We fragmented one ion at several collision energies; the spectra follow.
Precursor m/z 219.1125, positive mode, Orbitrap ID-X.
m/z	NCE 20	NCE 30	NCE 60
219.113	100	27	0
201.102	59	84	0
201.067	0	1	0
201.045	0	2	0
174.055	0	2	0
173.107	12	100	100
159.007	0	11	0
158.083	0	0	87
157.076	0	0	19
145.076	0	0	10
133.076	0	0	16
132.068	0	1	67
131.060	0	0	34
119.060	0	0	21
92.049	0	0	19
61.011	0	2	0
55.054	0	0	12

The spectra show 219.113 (C12H15N2O2+) as the strongest signal at low energy, with 173.107 (C11H13N2+) taking its place at high energy.
{"adduct": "[M+H]+", "fragments": "201.102 C12H13N2O+; 173.107 C11H13N2+; 158.083 C10H10N2+; 157.076 C10H9N2+; 133.076 C8H9N2+; 132.068 C8H8N2+; 131.060 C8H7N2+; 119.060 C7H7N2+", "formula": "C12H14N2O2", "smiles": "CC(C)(Cc1nc2ccccc2[nH]1)C(=O)O"}
